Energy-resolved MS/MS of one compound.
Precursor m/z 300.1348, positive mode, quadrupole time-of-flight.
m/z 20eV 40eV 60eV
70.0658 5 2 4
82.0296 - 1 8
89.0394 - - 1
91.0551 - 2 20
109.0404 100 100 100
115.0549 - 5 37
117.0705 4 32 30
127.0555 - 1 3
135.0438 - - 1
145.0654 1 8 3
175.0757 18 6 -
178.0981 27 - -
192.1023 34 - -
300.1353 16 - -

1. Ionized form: [M+H]+
2. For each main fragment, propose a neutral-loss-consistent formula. 192.1023 C11H14NO2+; 178.0981 C9H12N3O+; 175.0757 C11H11O2+; 117.0705 C9H9+; 115.0549 C9H7+; 109.0404 C5H5N2O+; 91.0551 C7H7+
3. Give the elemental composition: C16H17N3O3
4. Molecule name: 4-[2-(1,3-dioxaindan-5-yl)pyrrolidine-1-carbonyl]-5-methyl-1H-pyrazole
5. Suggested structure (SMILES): Cc1[nH]ncc1C(=O)N1CCCC1c1ccc2c(c1)OCO2
